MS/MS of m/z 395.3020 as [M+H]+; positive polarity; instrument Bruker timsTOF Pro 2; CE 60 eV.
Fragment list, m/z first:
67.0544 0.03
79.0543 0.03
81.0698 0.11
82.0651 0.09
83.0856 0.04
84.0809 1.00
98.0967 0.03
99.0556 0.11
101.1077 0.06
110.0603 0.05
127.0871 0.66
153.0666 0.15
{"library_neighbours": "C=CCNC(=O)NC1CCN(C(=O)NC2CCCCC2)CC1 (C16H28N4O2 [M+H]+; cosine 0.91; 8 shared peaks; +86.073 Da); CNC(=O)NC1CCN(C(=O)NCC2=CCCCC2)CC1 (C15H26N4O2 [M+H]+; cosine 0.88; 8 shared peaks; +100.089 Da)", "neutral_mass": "394.2944", "candidate_formulas": "C21H38N4O3 (+0.8 ppm), C14H38N10OS (-0.9 ppm), C20H43ClN2O3 (-3.8 ppm), C21H38F4N2 (-6.1 ppm), C18H42N4O3S (-7.7 ppm); 21 CHNOPSFCl formulas within 10 ppm", "formula": "C21H38N4O3", "groups": "urea; piperidine", "smiles": "CCOC1CCCCC1NC(=O)N1CCC(NC(=O)NC2CCCCC2)CC1", "name": "rac-4-[(cyclohexylcarbamoyl)amino]-N-[(1R,2R)-2-ethoxycyclohexyl]piperidine-1-carboxamide"}
